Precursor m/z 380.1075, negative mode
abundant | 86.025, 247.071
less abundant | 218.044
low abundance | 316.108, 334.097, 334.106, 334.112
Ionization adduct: [M+HCOO]-. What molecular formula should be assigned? C16H18FN3O2S. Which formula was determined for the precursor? C17H19FN3O4S-. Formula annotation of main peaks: 247.071 C13H12FN2S-; 218.044 C12H9FNS-; 86.025 C3H4NO2-. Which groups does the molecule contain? alcohol; urea; benzene ring; thiazole; aryl fluoride. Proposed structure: O=C(NCCO)NC1CCCc2nc(-c3ccc(F)cc3)sc21. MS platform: Bruker timsTOF Pro 2. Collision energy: 40 eV. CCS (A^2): 193.3.
